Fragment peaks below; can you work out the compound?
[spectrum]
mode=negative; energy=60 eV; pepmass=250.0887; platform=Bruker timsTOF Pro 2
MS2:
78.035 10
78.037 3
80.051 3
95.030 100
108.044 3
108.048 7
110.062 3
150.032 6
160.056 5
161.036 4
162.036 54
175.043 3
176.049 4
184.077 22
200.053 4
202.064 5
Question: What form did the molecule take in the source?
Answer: [M-H]-
Question: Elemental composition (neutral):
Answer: C13H14FNO3
Question: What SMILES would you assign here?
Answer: Fc1ccc(C(=O)N2CCCCC2C(=O)O)cc1
